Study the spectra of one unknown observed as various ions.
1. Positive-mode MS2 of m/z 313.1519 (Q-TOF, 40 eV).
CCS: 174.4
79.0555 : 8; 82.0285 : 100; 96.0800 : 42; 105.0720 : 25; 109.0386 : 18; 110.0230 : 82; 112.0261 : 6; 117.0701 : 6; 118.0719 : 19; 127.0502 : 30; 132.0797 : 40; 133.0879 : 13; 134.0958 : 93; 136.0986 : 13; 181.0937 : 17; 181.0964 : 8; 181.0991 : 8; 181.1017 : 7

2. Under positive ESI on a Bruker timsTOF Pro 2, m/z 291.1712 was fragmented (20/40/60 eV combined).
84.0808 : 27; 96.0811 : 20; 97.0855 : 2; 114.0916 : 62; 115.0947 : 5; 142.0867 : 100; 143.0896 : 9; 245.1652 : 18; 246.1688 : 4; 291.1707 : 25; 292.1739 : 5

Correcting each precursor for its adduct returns 290.1627 from 313.1519 as [M+Na]+; 290.1639 from 291.1712 as [M+H]+.
Best-fit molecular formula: C16H22N2O3
Main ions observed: from the [M+Na]+ precursor, 134.0958 C9H12N+; 132.0797 C9H10N+; 110.0230 C5H4NO2+; 96.0800 C6H10N+; 82.0285 C4H4NO+
Connectivity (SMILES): CCN(C(=O)CN1CCCCC1C(=O)O)c1ccccc1
